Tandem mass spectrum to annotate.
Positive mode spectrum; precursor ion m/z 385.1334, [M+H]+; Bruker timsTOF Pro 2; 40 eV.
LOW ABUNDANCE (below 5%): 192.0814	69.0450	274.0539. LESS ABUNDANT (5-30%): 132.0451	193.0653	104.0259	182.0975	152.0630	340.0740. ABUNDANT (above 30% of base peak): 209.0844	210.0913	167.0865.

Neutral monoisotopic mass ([M+H]+): 385.1334 - 1.0073 = 384.1261 Da
134 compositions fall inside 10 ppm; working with C19H20N4O3S (+1.3 ppm; RDBE 12).
Peak-by-peak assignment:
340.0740 C17H14N3O3S+, loss of dimethylamine or ethylamine (C2H7N)
210.0913 C14H12NO+, loss of C5H9N3O2S
193.0653 C14H9O+, loss of C5H12N4O2S
192.0814 C14H10N+, loss of C5H11N3O3S
182.0975 C13H12N+, loss of C6H9N3O3S
132.0451 C8H6NO+, loss of C11H15N3O2S
69.0450 C3H5N2+, loss of C16H16N2O3S
Each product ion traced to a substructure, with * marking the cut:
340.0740 *S(=O)(=O)c1ccc(C(=O)Nc2cccc(Cn3ccnc3)c2)cc1
210.0913 *Cc1cccc(NC(=O)c2ccc(*)cc2)c1
132.0451 *Cc1cccc(NC(*)=O)c1
69.0450 *n1ccnc1
Record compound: 4-(dimethylsulfamoyl)-N-{3-[(1H-imidazol-1-yl)methyl]phenyl}benzamide [C19H20N4O3S] CN(C)S(=O)(=O)c1ccc(C(=O)Nc2cccc(Cn3ccnc3)c2)cc1
A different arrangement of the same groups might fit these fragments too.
